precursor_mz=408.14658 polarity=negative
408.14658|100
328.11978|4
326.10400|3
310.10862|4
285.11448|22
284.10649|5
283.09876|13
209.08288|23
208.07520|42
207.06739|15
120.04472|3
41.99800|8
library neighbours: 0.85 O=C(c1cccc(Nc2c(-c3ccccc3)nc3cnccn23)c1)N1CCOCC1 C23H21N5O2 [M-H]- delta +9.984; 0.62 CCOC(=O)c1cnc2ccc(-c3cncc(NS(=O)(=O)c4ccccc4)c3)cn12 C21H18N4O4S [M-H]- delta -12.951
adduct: [M-H]-
candidate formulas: C24H19N5O2 (0.0 ppm), C18H25Cl2N7 (-2.4 ppm), C13H27ClF3N5O2S (+3.1 ppm), C14H25F5N3O3P (-3.7 ppm); 67 CHNOPSFCl formulas within 5 ppm
formula: C24H19N5O2
groups: amide, aniline nitrogen, benzene ring, furan, imidazole
smiles: O=C(NCc1ccco1)c1cccc(Nc2c(-c3ccccc3)nc3cnccn23)c1
name: N-[(FURAN-2-YL)METHYL]-3-({2-PHENYLIMIDAZO[1,2-A]PYRAZIN-3-YL}AMINO)BENZAMIDE
instrument: Orbitrap ID-X, MSn scans merged into one pseudo-MS2
collision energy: merged NCE 20/40/60
